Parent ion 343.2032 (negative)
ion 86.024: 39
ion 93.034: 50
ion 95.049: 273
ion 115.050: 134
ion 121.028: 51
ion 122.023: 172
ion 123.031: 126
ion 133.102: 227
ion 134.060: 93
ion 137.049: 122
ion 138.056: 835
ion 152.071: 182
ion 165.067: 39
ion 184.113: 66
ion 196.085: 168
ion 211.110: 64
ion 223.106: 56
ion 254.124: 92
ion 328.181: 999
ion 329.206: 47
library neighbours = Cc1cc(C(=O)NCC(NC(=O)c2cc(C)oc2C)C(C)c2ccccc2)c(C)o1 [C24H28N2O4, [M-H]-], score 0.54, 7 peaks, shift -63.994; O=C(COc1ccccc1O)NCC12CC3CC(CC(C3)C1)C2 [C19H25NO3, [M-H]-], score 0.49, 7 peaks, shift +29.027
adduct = [M-H]-
neutral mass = 344.2100
formula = C20H28N2O3
fragments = 328.181 C19H24N2O3-; 138.056 C7H8NO2-; 95.049 C6H7O-
neutral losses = CH3 (a methyl radical) to 328.181
smiles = Cc1cc(C)c(CNC(CO)CNC(=O)c2cc(C)oc2C)c(C)c1
name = N-[(2S)-3-hydroxy-2-{[(2,4,6-trimethylphenyl)methyl]amino}propyl]-2,5-dimethylfuran-3-carboxamide
instrument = Bruker timsTOF Pro 2
collision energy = 40 eV
ccs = 193.0
